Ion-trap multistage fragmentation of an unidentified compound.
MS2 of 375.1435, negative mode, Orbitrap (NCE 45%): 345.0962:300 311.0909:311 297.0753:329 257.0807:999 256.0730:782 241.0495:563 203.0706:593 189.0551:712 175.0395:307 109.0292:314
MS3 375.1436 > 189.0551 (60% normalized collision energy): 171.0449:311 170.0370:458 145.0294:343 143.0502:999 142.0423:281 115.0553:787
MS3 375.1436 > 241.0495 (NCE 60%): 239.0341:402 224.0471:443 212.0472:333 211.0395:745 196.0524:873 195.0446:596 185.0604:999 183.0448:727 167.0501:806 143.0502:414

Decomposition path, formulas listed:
C20H23O7- -(C9H14O4)-> C11H9O3-
C20H23O7- -(C6H14O3)-> C14H9O4-
Question: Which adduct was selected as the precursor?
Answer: [M-H]-
Question: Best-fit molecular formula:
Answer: C20H24O7
Question: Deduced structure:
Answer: COc1cc(C2c3cc(O)c(OC)cc3CC(O)(CO)C2CO)ccc1O
Question: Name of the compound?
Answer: Cycloolivil
